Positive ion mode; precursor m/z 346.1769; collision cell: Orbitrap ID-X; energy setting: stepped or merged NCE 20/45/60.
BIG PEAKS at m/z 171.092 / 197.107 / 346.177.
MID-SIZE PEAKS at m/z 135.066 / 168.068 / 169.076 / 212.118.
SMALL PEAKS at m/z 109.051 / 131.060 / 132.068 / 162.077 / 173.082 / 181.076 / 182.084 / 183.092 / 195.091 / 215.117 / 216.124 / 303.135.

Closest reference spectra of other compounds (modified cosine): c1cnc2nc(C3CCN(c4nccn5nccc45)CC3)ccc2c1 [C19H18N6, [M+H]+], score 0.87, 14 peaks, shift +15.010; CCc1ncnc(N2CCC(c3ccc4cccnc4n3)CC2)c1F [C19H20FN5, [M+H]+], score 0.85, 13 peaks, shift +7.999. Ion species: [M+H]+. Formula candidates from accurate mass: C11H29ClN5O3P (-0.1 ppm), C12H29Cl2N5O2 (-0.6 ppm), C19H19N7 (-1.7 ppm), C16H28FN3S2 (-3.6 ppm), C10H27N5O6S (+4.1 ppm); 25 CHNOPSFCl formulas within 5 ppm. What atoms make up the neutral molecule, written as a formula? C19H19N7. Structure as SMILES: Cc1nnc2c(N3CCC(c4ccc5cccnc5n4)CC3)nccn12. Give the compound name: 2-(1-{3-methyl-[1,2,4]triazolo[4,3-a]pyrazin-8-yl}piperidin-4-yl)-1,8-naphthyridine.
